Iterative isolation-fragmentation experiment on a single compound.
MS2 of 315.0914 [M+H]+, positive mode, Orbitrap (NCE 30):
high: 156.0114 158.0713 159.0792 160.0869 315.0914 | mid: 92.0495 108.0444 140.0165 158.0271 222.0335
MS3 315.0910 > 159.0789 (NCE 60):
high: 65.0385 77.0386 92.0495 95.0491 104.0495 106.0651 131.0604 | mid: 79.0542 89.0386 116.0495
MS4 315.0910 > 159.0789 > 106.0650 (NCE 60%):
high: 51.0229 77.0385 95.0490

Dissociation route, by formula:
C15H15N4O2S+ -(C6H6NO2S)-> C9H9N3+
Question: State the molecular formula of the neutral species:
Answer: C15H14N4O2S
Question: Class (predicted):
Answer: Azoles / Pyrazoles
Question: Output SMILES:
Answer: Nc1ccc(S(=O)(=O)Nc2ccnn2-c2ccccc2)cc1
Question: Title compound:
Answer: sulfaphenazole
